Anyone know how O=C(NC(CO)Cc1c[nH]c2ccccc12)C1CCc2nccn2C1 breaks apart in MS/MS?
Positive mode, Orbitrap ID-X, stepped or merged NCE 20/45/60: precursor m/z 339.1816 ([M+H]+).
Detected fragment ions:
339.181 100 C19H23N4O2+
130.065 73 C9H8N+
121.076 35 C7H9N2+
137.071 16 C7H9N2O+
149.071 15 C8H9N2O+
166.098 11 C8H12N3O+
95.060 11 C5H7N2+
144.081 11 C10H10N+
156.081 9 C11H10N+
192.113 9 C10H14N3O+
167.082 7
122.084 7 C7H10N2+
208.108 6 C10H14N3O2+
109.076 6 C6H9N2+
129.070 5 C10H9+
119.060 4 C7H7N2+
81.045 2 C4H5N2+
106.053 2 C6H6N2+
132.081 2 C9H10N+
44.050 2 C2H6N+
